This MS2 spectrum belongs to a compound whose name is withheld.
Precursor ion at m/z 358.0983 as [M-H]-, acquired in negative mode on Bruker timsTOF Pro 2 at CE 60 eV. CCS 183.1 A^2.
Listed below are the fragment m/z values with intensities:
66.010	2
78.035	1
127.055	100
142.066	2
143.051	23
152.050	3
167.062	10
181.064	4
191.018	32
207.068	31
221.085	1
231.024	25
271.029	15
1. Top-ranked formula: C16H17N5O3S
2. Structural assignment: CN(C)C(=O)Cn1cnc(NS(=O)(=O)c2ccc3ccccc3c2)n1
